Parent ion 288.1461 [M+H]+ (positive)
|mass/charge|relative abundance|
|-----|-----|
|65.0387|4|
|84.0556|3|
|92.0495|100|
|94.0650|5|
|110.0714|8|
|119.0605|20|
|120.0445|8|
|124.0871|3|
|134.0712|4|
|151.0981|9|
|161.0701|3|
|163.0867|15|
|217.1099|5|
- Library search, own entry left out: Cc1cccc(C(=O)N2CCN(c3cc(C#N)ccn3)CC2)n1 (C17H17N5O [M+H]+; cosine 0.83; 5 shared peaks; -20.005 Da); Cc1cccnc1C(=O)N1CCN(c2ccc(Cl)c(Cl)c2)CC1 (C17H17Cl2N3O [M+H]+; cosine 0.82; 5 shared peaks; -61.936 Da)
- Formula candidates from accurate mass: C14H17N5O2 (+2.1 ppm), C9H18ClN9 (+5.1 ppm), C13H21NO6 (+6.7 ppm); 19 CHNOPSFCl formulas within 10 ppm
- Candidate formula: C14H17N5O2
- What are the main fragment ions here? 163.0867 C9H11N2O+, 151.0981 C7H11N4+, 134.0712 C7H8N3+, 120.0445 C7H6NO+, 119.0605 C7H7N2+, 110.0714 C5H8N3+, 94.0650 C6H8N+, 92.0495 C6H6N+
- Does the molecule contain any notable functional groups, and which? amide, pyridine, morpholine
- What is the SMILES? Cc1cccc(C(=O)N2CCOC(c3nc(C)n[nH]3)C2)n1
- Instrument: Bruker timsTOF Pro 2
- Energy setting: 40 eV
- CCS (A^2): 162.0
